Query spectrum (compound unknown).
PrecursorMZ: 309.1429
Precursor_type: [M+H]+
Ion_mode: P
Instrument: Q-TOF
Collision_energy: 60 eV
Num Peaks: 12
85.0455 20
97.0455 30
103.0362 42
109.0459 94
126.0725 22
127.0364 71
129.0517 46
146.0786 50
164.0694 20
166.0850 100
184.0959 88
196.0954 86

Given [M+H]+, one obtains M = 309.1429 - 1.0073 = 308.1356 Da.
formula_candidates=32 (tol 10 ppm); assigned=C13H19F3N2O3; error=+2.7 ppm; rdbe=4
Can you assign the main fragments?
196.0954 C8H13F3NO+, loss of C5H7NO2
166.0850 C9H12NO2+, loss of C4H8F3NO
164.0694 C9H10NO2+, loss of C4H10F3NO
146.0786 C7H10F2N+, loss of C6H10FNO3
129.0517 C4H8F3O+, loss of C9H12N2O2
127.0364 C4H6F3O+, loss of C9H14N2O2
109.0459 C4H7F2O+, loss of C9H13FN2O2
103.0362 C5H5F2+, loss of C8H15FN2O3
Pieces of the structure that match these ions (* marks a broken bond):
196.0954 *C(=O)N1CCCC(*)(C(F)(F)F)CC1
Match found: C13H19F3N2O3 / CC(=O)N1CC(C(=O)N2CCCC(O)(C(F)(F)F)CC2)C1
